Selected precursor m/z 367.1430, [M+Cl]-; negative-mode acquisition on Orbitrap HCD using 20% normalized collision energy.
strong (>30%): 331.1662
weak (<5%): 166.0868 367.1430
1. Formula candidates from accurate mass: C18H24N2O4 (0.0 ppm), C10H26ClFN6O3 (-0.9 ppm), C11H21F5N6 (-3.6 ppm); 18 CHNOPSFCl formulas within 5 ppm
2. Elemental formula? C18H24N2O4
3. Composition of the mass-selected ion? C18H24ClN2O4-
4. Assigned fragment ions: 331.1662 C18H23N2O4-
5. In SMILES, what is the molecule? c1c(NC(=O)CNC(=O)C2CCCCC2)cccc1C(=O)OCC
